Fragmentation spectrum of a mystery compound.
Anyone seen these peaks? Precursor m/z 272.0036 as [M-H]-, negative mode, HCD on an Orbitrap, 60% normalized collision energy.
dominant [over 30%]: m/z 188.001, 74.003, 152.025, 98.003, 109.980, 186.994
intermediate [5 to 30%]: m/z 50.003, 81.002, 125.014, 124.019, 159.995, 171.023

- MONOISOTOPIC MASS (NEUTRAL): 273.0117
- Assign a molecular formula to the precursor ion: C10H5ClF2N3O2-
- Write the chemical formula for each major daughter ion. 188.001 C9H3ClN3-, 186.994 C9H2ClN3-, 171.023 C9H2FN3-, 109.980 C5HClN-, 74.003 C5N-
- Fragment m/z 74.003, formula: C5N-
- Name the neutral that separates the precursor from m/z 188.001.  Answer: CH2F2O2
- Identify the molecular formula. C10H6ClF2N3O2
- Compute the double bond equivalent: 8
- Does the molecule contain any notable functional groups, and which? carboxylic acid, pyridine, pyrazole, aryl chloride
- Compound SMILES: FC(F)c1c(C(=O)O)cnn1-c1ncccc1Cl
